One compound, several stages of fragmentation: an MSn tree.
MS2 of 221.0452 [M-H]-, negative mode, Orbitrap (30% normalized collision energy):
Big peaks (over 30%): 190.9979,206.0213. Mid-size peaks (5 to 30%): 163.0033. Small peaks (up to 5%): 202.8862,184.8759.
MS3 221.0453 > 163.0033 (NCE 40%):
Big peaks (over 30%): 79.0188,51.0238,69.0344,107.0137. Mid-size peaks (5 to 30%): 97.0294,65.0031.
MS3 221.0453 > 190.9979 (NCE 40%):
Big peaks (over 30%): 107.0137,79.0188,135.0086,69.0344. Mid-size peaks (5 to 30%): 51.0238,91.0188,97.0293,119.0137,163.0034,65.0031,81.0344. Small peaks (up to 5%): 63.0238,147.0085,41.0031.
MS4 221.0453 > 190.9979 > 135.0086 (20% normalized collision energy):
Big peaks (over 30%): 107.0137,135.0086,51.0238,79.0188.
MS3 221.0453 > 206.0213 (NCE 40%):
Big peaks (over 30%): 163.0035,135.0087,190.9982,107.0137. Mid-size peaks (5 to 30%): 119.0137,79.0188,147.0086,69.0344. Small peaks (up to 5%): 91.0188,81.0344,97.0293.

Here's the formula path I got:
C11H9O5- -(C3H6O)-> C8H3O4-
C11H9O5- -(C2H6)-> C9H3O5- -(C2O2)-> C7H3O3-
C11H9O5- -(CH3)-> C10H6O5-
formula: C11H10O5
smiles: COc1cc2ccc(=O)oc2c(OC)c1O
name: Isofraxidin
reported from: Eleutherococcus senticosus, Artemisia minor, Artemisia annua, Toona ciliata and others
